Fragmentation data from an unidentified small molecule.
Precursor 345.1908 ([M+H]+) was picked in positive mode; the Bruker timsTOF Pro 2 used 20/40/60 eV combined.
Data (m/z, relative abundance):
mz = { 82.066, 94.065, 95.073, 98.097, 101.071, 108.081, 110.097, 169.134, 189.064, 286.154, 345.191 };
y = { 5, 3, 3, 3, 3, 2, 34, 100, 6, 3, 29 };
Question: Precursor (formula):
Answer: C16H24F3N4O+
Question: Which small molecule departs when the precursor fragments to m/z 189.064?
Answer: C8H16N2O
Question: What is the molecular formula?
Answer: C16H23F3N4O
Question: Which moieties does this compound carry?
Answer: amide; tertiary amine; aniline nitrogen; pyridine; piperidine; trifluoromethyl
Question: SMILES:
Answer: CNC(=O)CN1CCC(CN(C)c2cc(C(F)(F)F)ccn2)CC1
Question: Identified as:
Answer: N-methyl-2-[4-({methyl[4-(trifluoromethyl)pyridin-2-yl]amino}methyl)piperidin-1-yl]acetamide
